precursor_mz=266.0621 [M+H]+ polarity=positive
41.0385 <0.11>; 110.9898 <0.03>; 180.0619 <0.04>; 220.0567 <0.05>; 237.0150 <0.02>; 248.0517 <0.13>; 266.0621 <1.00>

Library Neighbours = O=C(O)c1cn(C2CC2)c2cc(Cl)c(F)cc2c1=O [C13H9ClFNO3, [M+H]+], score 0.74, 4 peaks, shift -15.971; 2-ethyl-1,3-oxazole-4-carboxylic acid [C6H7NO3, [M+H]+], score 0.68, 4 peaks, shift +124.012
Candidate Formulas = C13H9F2NO3 (-0.9 ppm), C8H15N3O3S2 (-2.5 ppm), C7H10F2N5O2P (+3.0 ppm), C6H15ClF2N3O2P (-3.9 ppm), C16H11NOS (-4.9 ppm); 18 CHNOPSFCl formulas within 5 ppm
Formula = C13H9F2NO3
Smiles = O=C(O)c1cn(C2CC2)c2cc(F)c(F)cc2c1=O
Instrument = Orbitrap ID-X, MSn scans merged into one pseudo-MS2
Collision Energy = merged NCE 20/40/45/60
